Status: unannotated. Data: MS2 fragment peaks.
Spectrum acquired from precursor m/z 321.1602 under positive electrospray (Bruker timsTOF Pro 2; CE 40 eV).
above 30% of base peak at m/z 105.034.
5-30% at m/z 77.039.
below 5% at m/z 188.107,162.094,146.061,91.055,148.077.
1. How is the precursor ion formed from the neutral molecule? [M+H-CH3OH]+
2. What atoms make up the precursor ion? C20H21N2O2+
3. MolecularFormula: C21H24N2O3
4. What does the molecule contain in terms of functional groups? amide; methoxy; benzene ring
5. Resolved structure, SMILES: COC(C(=O)N1CCCN(C(=O)c2ccccc2)CC1)c1ccccc1
